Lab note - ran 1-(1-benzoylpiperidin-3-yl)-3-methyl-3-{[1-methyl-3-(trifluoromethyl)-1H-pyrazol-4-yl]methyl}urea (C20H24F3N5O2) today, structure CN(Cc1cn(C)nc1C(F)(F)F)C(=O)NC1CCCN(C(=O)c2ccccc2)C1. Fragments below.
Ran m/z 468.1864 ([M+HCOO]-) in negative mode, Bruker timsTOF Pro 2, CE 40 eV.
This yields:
+++ [> 30 %]:
422.182 [C20H23F3N5O2-] / 192.075 [C7H9F3N3-] / 149.033 [C5H4F3N2-]
++ [5–30 %]:
229.099 [C13H13N2O2-] / 190.060 [C7H7F3N3-]
+ [≤ 5 %]:
120.046
